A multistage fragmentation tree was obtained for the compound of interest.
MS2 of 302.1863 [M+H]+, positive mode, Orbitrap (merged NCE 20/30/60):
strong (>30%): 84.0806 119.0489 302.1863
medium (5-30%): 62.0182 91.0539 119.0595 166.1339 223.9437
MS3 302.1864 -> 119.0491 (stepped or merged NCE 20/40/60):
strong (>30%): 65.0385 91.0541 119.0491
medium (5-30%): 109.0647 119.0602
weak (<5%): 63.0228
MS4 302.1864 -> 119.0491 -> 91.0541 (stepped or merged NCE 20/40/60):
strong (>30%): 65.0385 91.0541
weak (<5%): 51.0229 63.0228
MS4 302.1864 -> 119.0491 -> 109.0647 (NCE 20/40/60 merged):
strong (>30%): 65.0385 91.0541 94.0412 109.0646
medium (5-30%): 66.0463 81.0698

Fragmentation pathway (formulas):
C17H24N3O2+ -(C9H17N3O)-> C8H7O+ -(CO)-> C7H7+
formula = C17H23N3O2
class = Benzene and substituted derivatives / Toluenes
smiles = Cc1ccc(C(=O)N2CCN(C(=O)CN3CCCC3)C2)cc1
